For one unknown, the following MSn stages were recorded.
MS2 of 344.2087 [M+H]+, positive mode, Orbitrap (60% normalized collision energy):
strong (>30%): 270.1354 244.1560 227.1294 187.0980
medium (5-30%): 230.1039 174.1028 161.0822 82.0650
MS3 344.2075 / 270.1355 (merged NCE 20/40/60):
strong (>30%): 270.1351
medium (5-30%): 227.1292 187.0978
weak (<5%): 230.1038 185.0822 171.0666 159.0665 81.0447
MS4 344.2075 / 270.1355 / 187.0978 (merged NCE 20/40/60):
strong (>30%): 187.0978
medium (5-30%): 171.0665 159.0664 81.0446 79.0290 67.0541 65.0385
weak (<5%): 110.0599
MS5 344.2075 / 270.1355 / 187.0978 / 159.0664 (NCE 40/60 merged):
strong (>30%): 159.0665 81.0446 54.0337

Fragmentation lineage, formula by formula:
C18H26N5O2+, minus C4H10O gives C14H16N5O+, minus C4H5NO gives C10H11N4+, minus C2H4 gives C8H7N4+
What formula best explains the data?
C18H25N5O2
Top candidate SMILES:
CC(C)(C)OC(=O)N1CCC(c2nnc3ccc(C4CC4)nn23)CC1
